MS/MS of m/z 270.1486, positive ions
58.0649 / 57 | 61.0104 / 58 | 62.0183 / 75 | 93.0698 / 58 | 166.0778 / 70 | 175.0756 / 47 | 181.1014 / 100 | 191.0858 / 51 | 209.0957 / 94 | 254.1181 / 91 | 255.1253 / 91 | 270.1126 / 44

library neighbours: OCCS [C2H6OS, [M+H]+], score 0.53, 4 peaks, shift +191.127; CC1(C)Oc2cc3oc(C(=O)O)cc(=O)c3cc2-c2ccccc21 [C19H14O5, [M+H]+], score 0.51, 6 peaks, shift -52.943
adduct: [M+H-H2O]+
formula: C17H21NO3
fragments: 255.1253 C16H17NO2+; 254.1181 C16H16NO2+; 209.0957 C15H13O+; 181.1014 C14H13+; 166.0778 C13H10+
class: Alkaloids and derivatives > Amaryllidaceae alkaloids > Galanthamine-type amaryllidaceae alkaloids
np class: Alkaloids > Tyrosine alkaloids
smiles: COc1ccc2c3c1OC1CC(O)C=CC31CCN(C)C2
name: galanthamine
main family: Amaryllidaceae
instrument: Orbitrap ID-X
collision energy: NCE 45%
